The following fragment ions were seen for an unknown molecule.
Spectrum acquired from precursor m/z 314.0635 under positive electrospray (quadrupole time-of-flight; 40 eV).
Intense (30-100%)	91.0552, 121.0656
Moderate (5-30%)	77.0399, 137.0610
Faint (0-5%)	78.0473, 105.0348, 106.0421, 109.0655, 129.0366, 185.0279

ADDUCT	[M+H]+
FORMULA	C12H15N3O3S2
GROUPS	methoxy, aniline nitrogen, sulfonamide, benzene ring
SMILES	c1(NS(=O)(=O)c2ccc(OC)cc2C)nnc(CC)s1
NAME	N-(5-ethyl-1,3,4-thiadiazol-2-yl)-4-methoxy-2-methylbenzene-1-sulfonamide
